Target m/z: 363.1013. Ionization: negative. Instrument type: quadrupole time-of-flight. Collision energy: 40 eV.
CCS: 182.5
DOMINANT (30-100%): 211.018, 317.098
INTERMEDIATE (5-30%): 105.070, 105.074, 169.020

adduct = [M+HCOO]-
formula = C16H18N2O3S
smiles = Cc1ccccc1CC(=O)NCc1ccc(S(N)(=O)=O)cc1
